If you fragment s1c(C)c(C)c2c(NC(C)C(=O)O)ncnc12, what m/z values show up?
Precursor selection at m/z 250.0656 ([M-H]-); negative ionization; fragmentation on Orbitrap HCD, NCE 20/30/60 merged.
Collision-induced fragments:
above 30% of base peak | 163.033 / 206.075 / 250.065
5-30% | 163.020 / 178.044
below 5% | 124.022 / 165.049 / 172.076 / 176.028
